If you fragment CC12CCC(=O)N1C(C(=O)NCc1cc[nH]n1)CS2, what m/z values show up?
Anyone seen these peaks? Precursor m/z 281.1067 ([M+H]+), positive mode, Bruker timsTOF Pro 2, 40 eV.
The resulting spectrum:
+++ (>30%): 81.0453 [C4H5N2+],94.0660 [C6H8N+],128.0537 [C6H10NS+],156.0486 [C7H10NOS+] | ++ (5-30%): 82.0653 [C5H8N+],98.0607 [C5H8NO+],110.0609 [C6H8NO+],111.0269 [C6H7S+],122.0611 [C7H8NO+],137.0722 [C7H9N2O+],138.0381 [C7H8NS+],155.0650 [C7H11N2S+],183.0596 [C8H11N2OS+] | + (<5%): 96.0449 [C5H6NO+],97.0115 [C5H5S+],98.0721 [C4H8N3+],130.0489,149.0717 [C8H9N2O+],263.0970 [C12H15N4OS+]
CCS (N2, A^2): 160.7
